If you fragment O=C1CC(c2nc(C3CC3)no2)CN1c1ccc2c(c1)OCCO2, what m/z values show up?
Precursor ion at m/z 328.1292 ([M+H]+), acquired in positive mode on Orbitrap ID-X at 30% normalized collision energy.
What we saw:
68.049 5
137.071 8
164.071 100
165.066 5
177.042 11
188.071 3
190.050 5
190.086 5
200.071 4
216.066 39
217.098 3
218.082 36
244.061 62
246.076 3
328.129 33
